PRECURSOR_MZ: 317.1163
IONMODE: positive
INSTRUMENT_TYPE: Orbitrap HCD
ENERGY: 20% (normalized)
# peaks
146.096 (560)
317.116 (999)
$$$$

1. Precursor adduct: [M+H]+
2. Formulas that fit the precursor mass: C16H17ClN4O (-0.2 ppm), C8H19Cl2FN8 (-1.1 ppm), C13H17F5O3 (-2.4 ppm), C9H14ClFN10 (+4.7 ppm); 29 CHNOPSFCl formulas within 5 ppm
3. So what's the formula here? C16H17ClN4O
4. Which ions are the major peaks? 146.096 C10H12N+
5. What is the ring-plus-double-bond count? 10
6. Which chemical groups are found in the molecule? amide, pyridine, piperidine, aryl chloride
7. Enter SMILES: NC(=O)c1cnc(N2CCC(c3ccccn3)CC2)c(Cl)c1
